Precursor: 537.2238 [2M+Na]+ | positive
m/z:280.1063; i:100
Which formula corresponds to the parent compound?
C14H15N3O2
Instrument:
Bruker timsTOF Pro 2
Collision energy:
20 eV
Collision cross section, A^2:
224.3
